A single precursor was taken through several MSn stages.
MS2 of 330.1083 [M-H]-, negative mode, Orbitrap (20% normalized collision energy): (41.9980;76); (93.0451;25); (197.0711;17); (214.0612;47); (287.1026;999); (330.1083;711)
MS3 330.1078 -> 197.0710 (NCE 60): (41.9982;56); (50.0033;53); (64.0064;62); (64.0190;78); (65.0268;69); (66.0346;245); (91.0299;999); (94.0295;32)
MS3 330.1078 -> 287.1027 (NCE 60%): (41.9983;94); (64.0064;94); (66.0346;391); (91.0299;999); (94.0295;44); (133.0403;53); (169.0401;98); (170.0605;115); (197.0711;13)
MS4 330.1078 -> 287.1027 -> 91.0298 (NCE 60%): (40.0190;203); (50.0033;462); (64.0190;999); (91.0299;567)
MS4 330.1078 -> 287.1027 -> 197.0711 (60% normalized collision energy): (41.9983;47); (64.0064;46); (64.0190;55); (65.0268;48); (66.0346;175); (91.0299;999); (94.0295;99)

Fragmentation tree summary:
C16H16N3O5- -(CHNO)-> C15H15N2O4- -(C10H12O4)-> C5H3N2-
Molecular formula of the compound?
C16H17N3O5
Ontology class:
Pyrimidine nucleosides / Pyrimidine 2-deoxyribonucleosides
Canonical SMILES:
O=C(Nc1ccn(C2CC(O)C(CO)O2)c(=O)n1)c1ccccc1
Name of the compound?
N4-Benzoyl-2'-deoxycytidine
